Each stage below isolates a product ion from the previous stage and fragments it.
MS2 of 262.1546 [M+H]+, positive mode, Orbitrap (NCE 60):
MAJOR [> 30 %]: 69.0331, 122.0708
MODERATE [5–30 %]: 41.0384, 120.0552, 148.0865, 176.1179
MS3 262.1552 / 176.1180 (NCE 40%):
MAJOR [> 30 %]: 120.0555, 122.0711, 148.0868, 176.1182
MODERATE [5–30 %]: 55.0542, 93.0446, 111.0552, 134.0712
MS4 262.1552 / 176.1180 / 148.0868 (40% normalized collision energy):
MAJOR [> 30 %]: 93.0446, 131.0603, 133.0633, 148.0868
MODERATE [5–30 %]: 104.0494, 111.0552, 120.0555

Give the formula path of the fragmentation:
C14H20N3O2+, minus C4H6O2 gives C10H14N3+, minus C2H4 gives C8H10N3+
{"formula": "C14H19N3O2", "smiles": "O=C(Nc1cccnc1N1CCC(O)CC1)C1CC1"}
